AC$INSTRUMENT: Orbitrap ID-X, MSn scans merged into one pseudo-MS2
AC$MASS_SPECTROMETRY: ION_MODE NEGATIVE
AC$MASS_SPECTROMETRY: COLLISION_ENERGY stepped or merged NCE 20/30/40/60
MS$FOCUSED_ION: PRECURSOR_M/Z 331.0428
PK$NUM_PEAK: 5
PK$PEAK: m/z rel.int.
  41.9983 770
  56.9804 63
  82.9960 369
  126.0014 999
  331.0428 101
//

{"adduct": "[M-H]-", "candidate_formulas": "C15H13ClN4OS (+0.7 ppm), C13H15ClFN2O3P (+2.4 ppm), C12H11ClF2N4O3 (+3.9 ppm), C12H11ClF6N2 (-4.3 ppm); 49 CHNOPSFCl formulas within 5 ppm", "formula": "C15H13ClN4OS", "groups": "amide, benzene ring, thiophene, aryl chloride", "smiles": "O=C(NCc1cn(Cc2ccccc2Cl)nn1)c1cccs1"}
